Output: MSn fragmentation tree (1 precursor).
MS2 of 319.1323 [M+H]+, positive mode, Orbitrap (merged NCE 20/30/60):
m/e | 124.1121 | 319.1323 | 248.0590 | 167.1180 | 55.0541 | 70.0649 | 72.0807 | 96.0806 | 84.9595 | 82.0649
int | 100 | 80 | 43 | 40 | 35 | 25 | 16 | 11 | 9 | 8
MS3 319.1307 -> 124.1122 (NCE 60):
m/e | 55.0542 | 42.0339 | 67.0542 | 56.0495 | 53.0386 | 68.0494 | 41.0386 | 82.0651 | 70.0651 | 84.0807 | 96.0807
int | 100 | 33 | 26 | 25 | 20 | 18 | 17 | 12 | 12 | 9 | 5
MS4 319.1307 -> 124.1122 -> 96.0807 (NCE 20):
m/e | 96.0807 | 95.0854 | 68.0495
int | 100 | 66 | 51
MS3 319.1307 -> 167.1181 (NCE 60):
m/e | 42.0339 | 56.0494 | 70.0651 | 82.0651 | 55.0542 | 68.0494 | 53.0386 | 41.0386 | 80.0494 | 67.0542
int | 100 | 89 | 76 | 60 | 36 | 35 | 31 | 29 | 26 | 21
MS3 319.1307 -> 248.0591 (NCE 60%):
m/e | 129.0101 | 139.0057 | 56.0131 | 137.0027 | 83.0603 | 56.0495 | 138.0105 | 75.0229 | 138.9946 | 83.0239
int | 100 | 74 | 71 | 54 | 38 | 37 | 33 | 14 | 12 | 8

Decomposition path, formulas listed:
C16H20ClN4O+ -(C8H6ClN3O)-> C8H14N+ -(C2H4)-> C6H10N+
C16H20ClN4O+ -(C4H9N)-> C12H11ClN3O+
Formula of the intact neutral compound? C16H19ClN4O. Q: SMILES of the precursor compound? Clc1cccc(-c2nnc(NC3CCN(C4CC4)CC3)o2)c1.
